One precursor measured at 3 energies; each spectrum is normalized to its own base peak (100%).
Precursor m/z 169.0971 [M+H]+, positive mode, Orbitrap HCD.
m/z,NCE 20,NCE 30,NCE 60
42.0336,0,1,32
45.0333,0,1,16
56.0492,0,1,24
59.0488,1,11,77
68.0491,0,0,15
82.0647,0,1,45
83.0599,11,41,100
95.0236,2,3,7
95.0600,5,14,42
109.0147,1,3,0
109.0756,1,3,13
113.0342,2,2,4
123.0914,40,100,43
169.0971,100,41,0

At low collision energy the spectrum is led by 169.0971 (C8H13N2O2+); at high energy, 83.0599 (C4H7N2+) takes over.
Formula:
C8H12N2O2
Proposed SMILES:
Cn1cc(C(C)(C)C(=O)O)cn1
